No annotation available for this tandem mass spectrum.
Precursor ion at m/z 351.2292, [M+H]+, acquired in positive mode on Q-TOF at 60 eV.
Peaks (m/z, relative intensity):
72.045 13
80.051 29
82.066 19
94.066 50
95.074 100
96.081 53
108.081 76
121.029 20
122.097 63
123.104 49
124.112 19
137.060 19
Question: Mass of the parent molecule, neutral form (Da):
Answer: 350.2206
Question: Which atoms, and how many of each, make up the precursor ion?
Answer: C19H31N2O4+
Question: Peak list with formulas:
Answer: 123.104 C8H13N+; 122.097 C8H12N+; 121.029 C7H5O2+; 108.081 C7H10N+; 96.081 C6H10N+; 95.074 C6H9N+; 94.066 C6H8N+; 80.051 C5H6N+
Question: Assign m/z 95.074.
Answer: C6H9N+
Question: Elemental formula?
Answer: C19H30N2O4
Question: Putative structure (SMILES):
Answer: CCOc1ccccc1OCCN1CCCC(O)(CC(=O)N(C)C)C1
